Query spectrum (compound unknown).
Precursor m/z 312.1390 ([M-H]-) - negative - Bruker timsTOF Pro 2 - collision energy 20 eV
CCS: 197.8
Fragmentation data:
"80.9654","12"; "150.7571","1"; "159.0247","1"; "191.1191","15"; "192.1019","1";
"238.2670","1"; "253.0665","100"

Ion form [M-H]-; neutral M computed as 312.1390 + 1.0073 = 313.1463.
10 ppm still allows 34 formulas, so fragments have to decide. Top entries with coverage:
C14H23N3O3S +0.8 ppm, 97%
C12H28NO4PS -4.4 ppm, 97%
C13H28ClNO3S -5.0 ppm, 97%
Tie-break: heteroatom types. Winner C14H23N3O3S (+0.8 ppm, RDBE 5); runner-up C12H28NO4PS needs more element kinds.
Taking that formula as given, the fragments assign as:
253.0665 C11H13N2O3S-, loss of C3H9N
191.1191 C11H15N2O-, loss of C3H7NO2S
Parts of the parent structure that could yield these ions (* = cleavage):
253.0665 *S(=O)(=O)NCCNC(=O)c1ccc(CC)cc1
191.1191 *NCCNC(=O)c1ccc(CC)cc1
Conclusion: 4-ethyl-N-(2-{[(propan-2-yl)sulfamoyl]amino}ethyl)benzamide, C14H23N3O3S, CCc1ccc(C(=O)NCCNS(=O)(=O)NC(C)C)cc1.
